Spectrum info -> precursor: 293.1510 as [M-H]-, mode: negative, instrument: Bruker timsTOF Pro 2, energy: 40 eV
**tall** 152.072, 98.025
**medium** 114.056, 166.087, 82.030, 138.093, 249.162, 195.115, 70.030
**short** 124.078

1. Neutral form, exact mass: 294.1580
2. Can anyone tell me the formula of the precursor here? C15H21N2O4-
3. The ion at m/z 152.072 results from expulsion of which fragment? C7H11NO2
4. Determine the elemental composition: C15H22N2O4
5. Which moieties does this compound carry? carboxylic acid; amide; lactam; pyrrolidine
6. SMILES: O=C(O)C1CCN(C(=O)C2CC(=O)N(C3CCCC3)C2)C1
